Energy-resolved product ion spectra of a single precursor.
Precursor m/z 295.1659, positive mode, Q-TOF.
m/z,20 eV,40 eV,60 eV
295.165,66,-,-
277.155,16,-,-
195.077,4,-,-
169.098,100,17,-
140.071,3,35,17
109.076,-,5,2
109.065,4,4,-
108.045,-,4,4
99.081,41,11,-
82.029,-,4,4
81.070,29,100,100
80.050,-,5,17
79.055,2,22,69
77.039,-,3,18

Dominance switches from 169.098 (C8H13N2O2+) to 81.070 (C6H9+) across the collision energy range.
adduct: [M+H]+
fragments: 277.155 C15H21N2O3+; 169.098 C8H13N2O2+; 140.071 C7H10NO2+; 99.081 C6H11O+; 81.070 C6H9+; 80.050 C5H6N+; 79.055 C6H7+
formula: C15H22N2O4
smiles: COCc1cc(C2CN(C(=O)C3CCC(C)(C)O3)C2)no1
